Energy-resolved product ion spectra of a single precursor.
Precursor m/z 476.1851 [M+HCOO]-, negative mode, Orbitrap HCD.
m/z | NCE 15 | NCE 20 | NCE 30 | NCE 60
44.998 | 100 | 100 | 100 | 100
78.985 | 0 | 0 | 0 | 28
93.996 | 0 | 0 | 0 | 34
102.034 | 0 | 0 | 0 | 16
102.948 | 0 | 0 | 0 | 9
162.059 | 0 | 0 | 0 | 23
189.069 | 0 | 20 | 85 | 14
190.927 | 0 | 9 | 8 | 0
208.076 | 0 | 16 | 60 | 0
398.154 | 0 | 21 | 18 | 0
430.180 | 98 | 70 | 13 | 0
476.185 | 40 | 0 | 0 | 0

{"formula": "C22H29N3O4S", "smiles": "COC1(CNC(=O)NC(c2ccccc2)c2ccccc2)CCN(S(C)(=O)=O)CC1"}
